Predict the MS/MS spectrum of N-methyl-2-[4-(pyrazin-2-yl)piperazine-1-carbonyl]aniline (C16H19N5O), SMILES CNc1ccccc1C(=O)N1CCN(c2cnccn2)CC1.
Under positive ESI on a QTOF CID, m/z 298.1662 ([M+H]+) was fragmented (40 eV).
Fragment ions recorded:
INTENSE [above 30% of base peak]	134.061
MODERATE [5-30%]	116.050	106.066	91.055	77.040
FAINT [below 5%]	79.055	132.045
Collision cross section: 162.0
